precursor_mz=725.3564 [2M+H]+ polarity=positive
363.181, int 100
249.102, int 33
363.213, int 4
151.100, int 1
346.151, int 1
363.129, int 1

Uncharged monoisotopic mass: 362.1743
What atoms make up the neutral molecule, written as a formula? C21H22N4O2
Title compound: 1-(2,5-dimethylphenyl)-N-[(1s,3s)-3-carbamoylcyclobutyl]-1H-1,3-benzodiazole-5-carboxamide
Deduced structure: Cc1ccc(C)c(-n2cnc3cc(C(=O)NC4CC(C(N)=O)C4)ccc32)c1
Instrument: Bruker timsTOF Pro 2
CE: 40 eV
Collision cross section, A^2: 275.5
